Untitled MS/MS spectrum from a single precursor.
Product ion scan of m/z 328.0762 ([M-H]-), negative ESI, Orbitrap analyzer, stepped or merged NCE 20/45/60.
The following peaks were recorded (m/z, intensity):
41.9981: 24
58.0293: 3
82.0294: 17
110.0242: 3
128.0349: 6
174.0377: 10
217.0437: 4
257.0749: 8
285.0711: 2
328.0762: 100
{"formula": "C16H15N3O3S", "groups": "amide; imide; benzene ring; thiazole", "smiles": "Cc1csc(-c2cccc(C(=O)NC3CCC(=O)NC3=O)c2)n1"}
